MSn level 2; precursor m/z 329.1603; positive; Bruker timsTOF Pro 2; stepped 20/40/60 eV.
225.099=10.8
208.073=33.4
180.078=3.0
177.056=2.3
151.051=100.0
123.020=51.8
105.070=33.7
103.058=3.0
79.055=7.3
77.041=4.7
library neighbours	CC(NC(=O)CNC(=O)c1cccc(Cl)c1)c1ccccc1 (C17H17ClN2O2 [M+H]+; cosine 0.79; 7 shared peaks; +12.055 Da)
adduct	[M+H]+
candidate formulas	C17H20N4O3 (-1.6 ppm), C11H26Cl2N6O (-4.5 ppm), C12H26ClFN4OS (+9.2 ppm); 45 CHNOPSFCl formulas within 10 ppm
formula	C17H20N4O3
fragments	151.051 C7H7N2O2+; 123.020 C5H3N2O2+; 105.070 C8H9+
smiles	CC(c1ccccc1)N(CC(N)=O)C(=O)c1cnn2c1OCCC2
